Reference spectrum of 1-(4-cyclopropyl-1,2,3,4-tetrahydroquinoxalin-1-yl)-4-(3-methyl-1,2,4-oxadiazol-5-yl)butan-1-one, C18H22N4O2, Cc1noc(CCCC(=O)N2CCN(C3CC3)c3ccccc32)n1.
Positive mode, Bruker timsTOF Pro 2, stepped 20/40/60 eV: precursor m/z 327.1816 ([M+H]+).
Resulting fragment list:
83.025 / 0.02 "C3H3N2O+"; 97.077 / 0.02 "C5H9N2+"; 125.072 / 0.07 "C6H9N2O+"; 131.063 / 0.02 "C8H7N2+"; 132.069 / 0.02 "C8H8N2+"
133.077 / 0.05 "C8H9N2+"; 145.078 / 0.03 "C9H9N2+"; 153.067 / 1.00 "C7H9N2O2+"; 173.108 / 0.19 "C11H13N2+"; 175.124 / 0.14 "C11H15N2+"
327.183 / 0.11 "C18H23N4O2+"
Ion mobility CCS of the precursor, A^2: 179.1
